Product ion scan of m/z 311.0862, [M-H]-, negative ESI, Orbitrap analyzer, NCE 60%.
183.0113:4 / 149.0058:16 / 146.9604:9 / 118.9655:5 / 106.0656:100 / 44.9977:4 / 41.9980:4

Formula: C17H16N2O2S
Fragments: 106.0656 C7H8N-; 41.9980 CNO-
Diagnostic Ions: 41.9980 = cyanate
Smiles: s1cc(-c2ccoc2)cc1CNC(=O)Nc1ccccc1C
